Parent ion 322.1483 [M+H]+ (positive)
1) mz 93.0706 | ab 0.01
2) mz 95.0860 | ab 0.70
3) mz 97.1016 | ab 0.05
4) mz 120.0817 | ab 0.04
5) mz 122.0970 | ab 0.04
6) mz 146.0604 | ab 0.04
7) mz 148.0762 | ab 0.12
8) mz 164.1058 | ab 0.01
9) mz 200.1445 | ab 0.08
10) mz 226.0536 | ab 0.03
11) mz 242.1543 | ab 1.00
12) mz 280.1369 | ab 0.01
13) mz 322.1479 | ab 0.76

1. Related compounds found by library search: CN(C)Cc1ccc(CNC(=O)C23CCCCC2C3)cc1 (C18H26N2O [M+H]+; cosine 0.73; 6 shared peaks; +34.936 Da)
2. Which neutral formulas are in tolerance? C13H22F2N3O2P (-2.3 ppm), C17H23NO3S (+3.6 ppm), C15H20FN5S (-4.1 ppm), C15H25F2NS2 (+4.3 ppm); 30 CHNOPSFCl formulas within 10 ppm
3. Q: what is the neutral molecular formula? C17H23NO3S
4. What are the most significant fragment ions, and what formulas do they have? 242.1543 C16H20NO+, 200.1445 C14H18N+, 148.0762 C9H10NO+, 97.1016 C7H13+, 95.0860 C7H11+
5. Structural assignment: C(c1cccc(NC(=O)CC2=CCCCC2)c1C)S(C)(=O)=O
6. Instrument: Bruker timsTOF Pro 2
7. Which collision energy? 20 eV
8. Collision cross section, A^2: 176.3
